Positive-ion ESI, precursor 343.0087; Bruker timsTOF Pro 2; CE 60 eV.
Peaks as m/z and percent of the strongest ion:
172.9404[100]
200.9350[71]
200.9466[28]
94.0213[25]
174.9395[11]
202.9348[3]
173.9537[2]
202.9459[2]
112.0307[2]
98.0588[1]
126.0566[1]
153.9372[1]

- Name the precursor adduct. [M+H]+
- Give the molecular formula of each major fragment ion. 200.9350 C7H3BrFO+; 172.9404 C6H3BrF+; 94.0213 C6H3F+
- Can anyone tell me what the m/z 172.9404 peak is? C6H3BrF+
- Interpret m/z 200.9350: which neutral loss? C6H10N2O2
- Elemental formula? C13H12BrFN2O3
- So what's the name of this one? 5-bromo-N-[2-(2,5-dioxopyrrolidin-1-yl)ethyl]-2-fluorobenzamide
- Predicted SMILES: O=C(NCCN1C(=O)CCC1=O)c1cc(Br)ccc1F
